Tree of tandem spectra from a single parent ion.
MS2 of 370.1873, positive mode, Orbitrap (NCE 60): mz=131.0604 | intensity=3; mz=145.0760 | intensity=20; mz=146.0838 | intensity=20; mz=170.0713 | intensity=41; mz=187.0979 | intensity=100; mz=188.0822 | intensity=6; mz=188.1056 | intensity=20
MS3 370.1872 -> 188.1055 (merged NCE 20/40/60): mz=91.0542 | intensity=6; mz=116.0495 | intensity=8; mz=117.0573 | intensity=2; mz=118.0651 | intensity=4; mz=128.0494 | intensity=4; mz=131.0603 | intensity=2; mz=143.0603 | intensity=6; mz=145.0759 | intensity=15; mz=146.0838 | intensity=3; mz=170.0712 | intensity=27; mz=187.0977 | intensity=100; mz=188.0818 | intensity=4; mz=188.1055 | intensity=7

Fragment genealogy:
C19H24N5O3+ -(C9H12NO3)-> C10H12N4+
1. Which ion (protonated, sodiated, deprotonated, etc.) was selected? [M+H]+
2. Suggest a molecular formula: C19H23N5O3
3. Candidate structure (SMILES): O(C)c1cc(NCc2ccc3nc(N)nc(N)c3c2C)cc(OC)c1OC
4. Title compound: trimetrexate
